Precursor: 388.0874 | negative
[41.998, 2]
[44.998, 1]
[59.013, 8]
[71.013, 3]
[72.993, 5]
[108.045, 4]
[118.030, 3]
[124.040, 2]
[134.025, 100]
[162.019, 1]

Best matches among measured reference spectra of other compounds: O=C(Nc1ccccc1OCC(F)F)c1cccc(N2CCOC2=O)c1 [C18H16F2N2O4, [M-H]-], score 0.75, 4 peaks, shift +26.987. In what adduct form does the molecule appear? [M+HCOO]-. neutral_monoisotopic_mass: 343.0903. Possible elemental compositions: C13H12F3N5O3 (-0.1 ppm), C10H17Cl2F2N7 (+0.4 ppm), C16H14FN5OS (-3.2 ppm), C14H17NO9 (-3.3 ppm), C10H13N7O7 (+4.5 ppm); 42 CHNOPSFCl formulas within 5 ppm. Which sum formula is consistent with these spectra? C14H17NO9. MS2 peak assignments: 134.025 C7H4NO2-; 118.030 C7H4NO-; 108.045 C6H6NO-; 72.993 C2HO3-; 59.013 C2H3O2-. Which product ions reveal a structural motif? 59.013 = acetate or sugar cross-ring ion. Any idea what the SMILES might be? O=C1C(OC2OC(CO)C(O)C(O)C2O)Oc2ccccc2N1O. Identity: DIBOA beta-D-glucoside. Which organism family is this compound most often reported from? Acanthaceae. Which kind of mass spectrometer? Orbitrap ID-X. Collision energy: NCE 60%.
